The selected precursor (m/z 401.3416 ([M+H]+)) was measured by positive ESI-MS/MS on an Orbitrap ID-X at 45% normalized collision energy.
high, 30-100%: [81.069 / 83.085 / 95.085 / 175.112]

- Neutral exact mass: 400.3341
- Report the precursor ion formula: C27H45O2+
- What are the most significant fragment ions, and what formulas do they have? 175.112 C12H15O+, 95.085 C7H11+, 83.085 C6H11+, 81.069 C6H9+
- Assignment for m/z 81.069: C6H9+
- Neutral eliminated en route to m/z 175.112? C15H30O
- Top-ranked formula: C27H44O2
- Degree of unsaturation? 6
- Which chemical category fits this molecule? Steroids and steroid derivatives
- Which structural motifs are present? ketone, alcohol, steroid-type tetracycle
- Report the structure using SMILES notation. CC(C)CCCC(C)C1CCC2C3C(=O)C=C4CC(O)CCC4(C)C3CCC12C
- Identity: 7-Ketocholesterol
